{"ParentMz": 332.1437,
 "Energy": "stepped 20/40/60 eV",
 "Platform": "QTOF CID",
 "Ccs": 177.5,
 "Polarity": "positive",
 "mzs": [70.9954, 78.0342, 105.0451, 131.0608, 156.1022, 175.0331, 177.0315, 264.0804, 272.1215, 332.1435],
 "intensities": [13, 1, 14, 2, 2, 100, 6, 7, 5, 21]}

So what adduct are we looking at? [M+H]+. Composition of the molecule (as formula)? C17H21N3O2S. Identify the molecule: methyl 2-[cyclopentyl({[2-(pyridin-2-yl)-1,3-thiazol-4-yl]methyl})amino]acetate. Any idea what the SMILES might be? c1(CN(CC(=O)OC)C2CCCC2)csc(-c2ccccn2)n1.
